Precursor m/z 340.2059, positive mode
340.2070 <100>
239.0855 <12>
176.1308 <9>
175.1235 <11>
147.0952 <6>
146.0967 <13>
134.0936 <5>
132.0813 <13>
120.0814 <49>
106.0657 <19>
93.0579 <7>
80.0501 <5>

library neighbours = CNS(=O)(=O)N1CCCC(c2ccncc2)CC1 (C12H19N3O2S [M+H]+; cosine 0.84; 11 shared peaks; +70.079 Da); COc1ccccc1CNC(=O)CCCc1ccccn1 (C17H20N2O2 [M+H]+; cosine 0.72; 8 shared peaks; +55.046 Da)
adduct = [M+H]+
formula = C17H29N3O2S
precursor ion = C17H30N3O2S+
fragments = 239.0855 C11H15N2O2S+; 176.1308 C11H16N2+; 175.1235 C11H15N2+; 146.0967 C10H12N+; 132.0813 C9H10N+; 120.0814 C8H10N+; 106.0657 C7H8N+; 93.0579 C6H7N+
smiles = CCCN(CCC)S(=O)(=O)N1CCCC(c2ccncc2)CC1
instrument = Bruker timsTOF Pro 2
collision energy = 20/40/60 eV combined
ccs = 180.6
